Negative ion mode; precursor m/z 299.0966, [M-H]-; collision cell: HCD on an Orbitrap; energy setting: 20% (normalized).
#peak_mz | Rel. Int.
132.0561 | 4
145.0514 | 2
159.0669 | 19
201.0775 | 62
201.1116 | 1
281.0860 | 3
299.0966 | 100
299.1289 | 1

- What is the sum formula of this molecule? C15H16N4OS
- Propose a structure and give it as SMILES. CC(O)(CNc1ncnc2cnccc12)Cc1ccsc1
